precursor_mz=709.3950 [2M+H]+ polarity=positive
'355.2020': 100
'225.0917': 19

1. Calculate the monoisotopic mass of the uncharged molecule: 354.1943
2. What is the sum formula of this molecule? C21H26N2O3
3. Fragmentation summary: 355.2020 C21H27N2O3+, 225.0917 C15H13O2+
4. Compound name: (3S,4S)-4-(dimethylamino)-1-{3-[(3-methylphenyl)methoxy]benzoyl}pyrrolidin-3-ol
5. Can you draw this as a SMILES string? c1(C(=O)N2CC(O)C(N(C)C)C2)cccc(OCc2cccc(C)c2)c1
6. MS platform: Bruker timsTOF Pro 2
7. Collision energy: 40 eV
8. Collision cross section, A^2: 256.9
